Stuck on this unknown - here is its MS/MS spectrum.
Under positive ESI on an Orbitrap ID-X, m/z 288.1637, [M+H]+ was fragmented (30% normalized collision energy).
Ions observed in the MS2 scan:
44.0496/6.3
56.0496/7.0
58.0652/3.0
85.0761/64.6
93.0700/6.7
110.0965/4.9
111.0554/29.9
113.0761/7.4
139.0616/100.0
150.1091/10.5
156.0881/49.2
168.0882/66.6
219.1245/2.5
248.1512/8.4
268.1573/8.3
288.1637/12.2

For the [M+H]+ case the neutral comes to 288.1637 - 1.0073 = 287.1564 Da.
Candidates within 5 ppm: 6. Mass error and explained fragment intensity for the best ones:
C14H23ClFN3 -0.1 ppm, 29%
C9H20F3N5O2 -1.7 ppm, 24%
C12H19F2N5O +2.3 ppm, 97%
Checked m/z 139.0616 again - fits C5H7N4O+ under C12H19F2N5O, nothing fits under C14H23ClFN3.
C12H19F2N5O explains the most fragment signal, so it is taken as the formula (+2.3 ppm, 5 rings plus double bonds).
Main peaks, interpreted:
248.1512 C12H18N5O+, loss of F2H2
168.0882 C6H10N5O+, loss of C6H10F2
156.0881 C5H10N5O+, loss of C7H10F2
150.1091 C7H14F2N+, loss of C5H6N4O
139.0616 C5H7N4O+, loss of C7H13F2N
111.0554 C5H7N2O+, loss of C7H13F2N3
85.0761 C4H9N2+, loss of C8H11F2N3O
Fragment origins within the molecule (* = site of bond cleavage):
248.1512 *C1(*)CCCCC1CNC(=O)Nc1nnn(C)c1C
168.0882 *CNC(=O)Nc1nnn(C)c1C
156.0881 *NC(=O)Nc1nnn(C)c1C
150.1091 *NCC1CCCCC1(F)F
ID: Cc1c(NC(=O)NCC2CCCCC2(F)F)nnn1C  FORMULA: C12H19F2N5O
